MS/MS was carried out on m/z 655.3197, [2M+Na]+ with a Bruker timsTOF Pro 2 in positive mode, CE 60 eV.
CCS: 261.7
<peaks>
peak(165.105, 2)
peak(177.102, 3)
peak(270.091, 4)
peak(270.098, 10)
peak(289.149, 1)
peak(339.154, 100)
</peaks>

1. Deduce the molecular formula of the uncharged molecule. C15H20N6O2
2. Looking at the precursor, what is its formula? C30H40N12NaO4+
3. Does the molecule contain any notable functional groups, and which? amide; secondary amine; pyridine; pyrrolidine
4. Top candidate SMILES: Cc1c(C(=O)NCc2cc(OC3CCNC3)ccn2)nnn1C
